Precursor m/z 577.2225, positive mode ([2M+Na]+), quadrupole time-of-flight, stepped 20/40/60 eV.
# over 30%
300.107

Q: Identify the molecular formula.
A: C12H15N5O3
Q: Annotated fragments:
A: 300.107 C12H15N5NaO3+
Q: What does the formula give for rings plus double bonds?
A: 8
